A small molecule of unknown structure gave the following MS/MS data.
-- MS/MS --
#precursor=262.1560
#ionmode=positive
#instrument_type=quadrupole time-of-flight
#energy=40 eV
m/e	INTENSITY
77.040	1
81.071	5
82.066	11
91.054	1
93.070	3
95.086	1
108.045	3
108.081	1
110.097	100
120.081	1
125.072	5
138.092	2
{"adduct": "[M+H]+", "formula": "C14H19N3O2", "smiles": "C1CCC2(C(=O)NCc3cncc(O)c3)CCNC12", "name": "rac-(3aR,6aS)-N-[(5-hydroxypyridin-3-yl)methyl]-octahydrocyclopenta[b]pyrrole-3a-carboxamide"}
